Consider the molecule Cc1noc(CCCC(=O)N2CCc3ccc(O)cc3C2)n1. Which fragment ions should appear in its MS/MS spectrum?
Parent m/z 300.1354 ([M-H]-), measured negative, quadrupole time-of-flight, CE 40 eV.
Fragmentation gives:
"82.018","95" <C3H2N2O->
"95.025","44" <C4H3N2O->
"107.051","34" <C7H7O->
"109.039","37" <C5H5N2O->
"112.040","40"
"119.050","760" <C8H7O->
"131.049","119" <C9H7O->
"132.045","78" <C8H6NO->
"144.046","377" <C9H6NO->
"146.061","1000" <C9H8NO->
"148.076","361" <C9H10NO->
"190.086","468" <C11H12NO2->
